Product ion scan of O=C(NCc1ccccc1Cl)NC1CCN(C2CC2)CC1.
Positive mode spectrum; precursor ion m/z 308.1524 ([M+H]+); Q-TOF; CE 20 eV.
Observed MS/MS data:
30-100% at m/z 308.153 [C16H23ClN3O+] 167.118 [C9H15N2O+] 141.139 [C8H17N2+] 124.113 [C8H14N+].
0-5% at m/z 72.081 [C4H10N+] 70.065 [C4H8N+].
